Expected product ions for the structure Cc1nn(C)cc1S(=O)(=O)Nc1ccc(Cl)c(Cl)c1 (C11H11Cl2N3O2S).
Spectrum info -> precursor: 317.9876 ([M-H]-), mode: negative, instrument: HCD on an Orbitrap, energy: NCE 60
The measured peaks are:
94.053 9
95.024 14
95.061 100
126.021 33
158.964 88
159.971 30
167.048 11
208.966 11
